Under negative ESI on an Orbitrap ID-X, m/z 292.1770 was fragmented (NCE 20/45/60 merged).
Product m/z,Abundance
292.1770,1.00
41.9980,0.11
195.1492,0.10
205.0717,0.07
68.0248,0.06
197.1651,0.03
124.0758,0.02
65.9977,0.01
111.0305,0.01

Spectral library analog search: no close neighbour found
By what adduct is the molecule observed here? [M-H]-
Neutral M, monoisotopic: 293.1852
Possible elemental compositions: C9H24ClN9 (-0.1 ppm), C14H31NOS2 (-1.5 ppm), C13H27NO6 (+1.5 ppm), C14H23N5O2 (-3.1 ppm)
Which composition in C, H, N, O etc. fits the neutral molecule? C14H23N5O2
In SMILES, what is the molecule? CC(C)C(C)NC(=O)C1CCN(C(=O)c2cn[nH]n2)CC1
